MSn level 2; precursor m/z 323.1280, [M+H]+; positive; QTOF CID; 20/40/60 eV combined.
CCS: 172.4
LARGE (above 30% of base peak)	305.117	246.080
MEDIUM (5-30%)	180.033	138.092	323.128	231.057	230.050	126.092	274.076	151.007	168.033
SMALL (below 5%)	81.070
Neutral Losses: H2O (water) to 305.117
Formula: C15H19ClN4O2
Groups: amide, alcohol, aniline nitrogen, nitrile, pyridine, piperidine, aryl chloride
Smiles: CNC(=O)CC1(O)CCCN(c2ncc(Cl)c(C)c2C#N)C1
